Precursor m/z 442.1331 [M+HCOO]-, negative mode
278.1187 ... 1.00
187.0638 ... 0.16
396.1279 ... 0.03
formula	C22H23NO4S
precursor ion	C23H24NO6S-
fragments	278.1187 C18H16NO2-
smiles	O=S1(=O)CCC(N(Cc2ccccc2)C(=O)Cc2coc3ccc(C)cc23)C1
instrument	Bruker timsTOF Pro 2
collision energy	stepped 20/40/60 eV
ccs	199.5
